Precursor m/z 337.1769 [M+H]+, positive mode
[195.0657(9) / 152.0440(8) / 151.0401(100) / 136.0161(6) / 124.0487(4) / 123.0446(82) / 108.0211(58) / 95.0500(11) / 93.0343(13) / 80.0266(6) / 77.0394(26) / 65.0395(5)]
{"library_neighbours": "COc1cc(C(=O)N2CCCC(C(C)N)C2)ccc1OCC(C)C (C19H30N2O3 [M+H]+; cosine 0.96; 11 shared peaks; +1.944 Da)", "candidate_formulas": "C10H22ClFN10 (-1.6 ppm), C23H22F2 (+2.0 ppm), C17H24N2O5 (+3.3 ppm), C17H33ClS2 (-4.8 ppm); 39 CHNOPSFCl formulas within 10 ppm", "formula": "C17H24N2O5", "precursor_ion": "C17H25N2O5+", "smiles": "COc1ccc(C(=O)N2CCN3CCOCC3C2)cc1OCCO", "name": "2-(2-methoxy-5-{octahydropyrazino[2,1-c][1,4]oxazine-8-carbonyl}phenoxy)ethan-1-ol", "instrument": "Bruker timsTOF Pro 2", "collision_energy": "60 eV", "ccs": "183.6"}
